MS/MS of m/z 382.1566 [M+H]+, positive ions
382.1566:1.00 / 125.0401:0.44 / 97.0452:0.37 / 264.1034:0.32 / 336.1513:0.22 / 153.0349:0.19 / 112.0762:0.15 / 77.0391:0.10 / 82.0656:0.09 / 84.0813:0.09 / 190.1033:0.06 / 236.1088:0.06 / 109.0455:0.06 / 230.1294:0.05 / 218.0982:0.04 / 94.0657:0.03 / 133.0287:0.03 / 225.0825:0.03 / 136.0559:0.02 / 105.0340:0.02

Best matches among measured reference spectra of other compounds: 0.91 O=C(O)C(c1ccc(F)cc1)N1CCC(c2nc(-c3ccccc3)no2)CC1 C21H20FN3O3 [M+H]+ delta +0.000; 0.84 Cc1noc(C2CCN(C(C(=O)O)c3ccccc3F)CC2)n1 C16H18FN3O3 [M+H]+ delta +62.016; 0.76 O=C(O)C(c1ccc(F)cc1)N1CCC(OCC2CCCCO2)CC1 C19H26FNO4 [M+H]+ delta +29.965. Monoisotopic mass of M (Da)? 381.1489. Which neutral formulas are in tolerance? C21H20FN3O3 (+1.2 ppm), C18H25Cl2N5 (+1.6 ppm), C13H24FN5O5S (+2.9 ppm); 99 CHNOPSFCl formulas within 10 ppm. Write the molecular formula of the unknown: C21H20FN3O3. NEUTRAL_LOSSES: CH2O2 (formic acid (or H2O + CO)) to 336.1513. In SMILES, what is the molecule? C(=O)(O)C(c1ccccc1F)N1CCC(c2nc(-c3ccccc3)no2)CC1. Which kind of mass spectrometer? Bruker timsTOF Pro 2. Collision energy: 20/40/60 eV combined. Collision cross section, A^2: 186.1.
